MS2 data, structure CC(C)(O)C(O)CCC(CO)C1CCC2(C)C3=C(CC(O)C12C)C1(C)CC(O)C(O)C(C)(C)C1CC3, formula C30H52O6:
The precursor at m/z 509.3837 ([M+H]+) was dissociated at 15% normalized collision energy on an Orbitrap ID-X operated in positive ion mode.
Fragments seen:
109.1012 6; 127.1118 3; 129.0910 20; 143.1068 17; 167.1433 8; 195.1383 3; 277.2167 5; 283.2063 4; 285.2219 17; 299.2374 3; 329.2479 4; 331.2635 3; 407.3314 5; 419.3315 15; 425.3420 10; 437.3419 25; 443.3524 16; 455.3522 100; 461.3629 13; 473.3625 27
